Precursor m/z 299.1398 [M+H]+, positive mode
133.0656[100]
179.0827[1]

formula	C17H18N2O3
groups	amide; benzene ring; pyridine
name	N-[(2,3-dihydro-1-benzofuran-5-yl)methyl]-1,6-dimethyl-4-oxo-1,4-dihydropyridine-3-carboxamide
smiles	Cc1cc(=O)c(C(=O)NCc2ccc3c(c2)CCO3)cn1C
instrument	Bruker timsTOF Pro 2
collision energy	20 eV
ccs	253.2
